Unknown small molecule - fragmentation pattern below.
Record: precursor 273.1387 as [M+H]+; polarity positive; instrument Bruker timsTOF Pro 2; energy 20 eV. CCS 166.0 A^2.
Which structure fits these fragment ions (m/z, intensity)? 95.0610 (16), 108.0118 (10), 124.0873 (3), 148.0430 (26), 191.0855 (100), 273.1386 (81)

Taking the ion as [M+H]+, the neutral mass is 273.1387 - 1.0073 = 272.1314 Da.
Mass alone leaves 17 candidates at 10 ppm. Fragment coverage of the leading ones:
C8H21FN4O3S -1.5 ppm, 98%
C9H14F2N8 +1.7 ppm, 100%
C11H20N4O2S +2.7 ppm, 100%
C12H21N2O3P +9.0 ppm, 100%
The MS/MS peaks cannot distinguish C11H20N4O2S from C9H14F2N8. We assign C11H20N4O2S (+2.7 ppm error, RDBE 4).
Fragments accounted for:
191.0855 C7H15N2O2S+, loss of C4H6N2
148.0430 C5H10NO2S+, loss of C6H11N3
108.0118 C2H6NO2S+, loss of C9H15N3
95.0610 C5H7N2+, loss of C6H14N2O2S
Q: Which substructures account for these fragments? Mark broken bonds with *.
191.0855 *CN(C)S(=O)(=O)N1CCC(C)C1
148.0430 *S(=O)(=O)N1CCC(C)C1
108.0118 *CN(C)S(*)(=O)=O
95.0610 *Cc1cnn(C)c1
The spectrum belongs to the C11H20N4O2S compound C1(C)CCN(S(=O)(=O)N(C)Cc2cnn(C)c2)C1.
